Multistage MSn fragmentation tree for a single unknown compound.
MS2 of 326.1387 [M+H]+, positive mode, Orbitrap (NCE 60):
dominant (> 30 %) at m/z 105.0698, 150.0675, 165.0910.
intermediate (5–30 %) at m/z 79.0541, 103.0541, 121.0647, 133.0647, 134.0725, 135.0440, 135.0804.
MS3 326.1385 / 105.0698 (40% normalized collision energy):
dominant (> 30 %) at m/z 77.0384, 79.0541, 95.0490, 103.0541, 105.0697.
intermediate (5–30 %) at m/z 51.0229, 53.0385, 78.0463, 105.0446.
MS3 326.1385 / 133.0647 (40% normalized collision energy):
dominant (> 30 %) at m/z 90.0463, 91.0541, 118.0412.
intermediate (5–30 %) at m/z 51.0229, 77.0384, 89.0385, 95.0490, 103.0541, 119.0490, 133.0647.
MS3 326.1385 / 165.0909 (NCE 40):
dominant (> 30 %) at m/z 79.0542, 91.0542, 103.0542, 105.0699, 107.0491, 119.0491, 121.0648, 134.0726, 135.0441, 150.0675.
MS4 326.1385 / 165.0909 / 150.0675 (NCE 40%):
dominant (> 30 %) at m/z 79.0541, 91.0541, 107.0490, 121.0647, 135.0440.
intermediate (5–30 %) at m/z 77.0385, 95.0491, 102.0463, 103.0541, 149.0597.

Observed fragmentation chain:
C19H20NO4+, minus C11H11NO4 gives C8H9+
C19H20NO4+, minus C10H11NO3 gives C9H9O+
C19H20NO4+, minus C9H7NO2 gives C10H13O2+, minus CH3 gives C9H10O2+
FORMULA	C19H19NO4
SMILES	COc1ccc(CCNc2cc(=O)oc3ccccc23)cc1OC
